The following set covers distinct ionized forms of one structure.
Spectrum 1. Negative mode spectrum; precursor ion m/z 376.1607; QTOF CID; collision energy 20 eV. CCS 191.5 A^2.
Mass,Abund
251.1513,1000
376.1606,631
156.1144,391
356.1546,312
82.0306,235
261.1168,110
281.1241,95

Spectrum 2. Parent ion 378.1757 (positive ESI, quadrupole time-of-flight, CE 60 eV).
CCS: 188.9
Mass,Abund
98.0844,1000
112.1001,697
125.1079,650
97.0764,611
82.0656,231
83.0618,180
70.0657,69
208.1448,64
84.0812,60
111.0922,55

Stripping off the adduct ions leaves 377.1680 from 376.1607 as [M-H]-, 377.1684 from 378.1757 as [M+H]+.
1. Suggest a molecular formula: C15H22F3N5O3
2. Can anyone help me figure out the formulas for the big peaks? from the [M+H]+ precursor, 125.1079 C7H13N2+; 112.1001 C6H12N2+; 98.0844 C5H10N2+; 97.0764 C5H9N2+; 82.0656 C5H8N+
3. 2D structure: Cc1cc(CN2CCN(C(C)C(=O)NC(=O)NCC(F)(F)F)CC2)no1
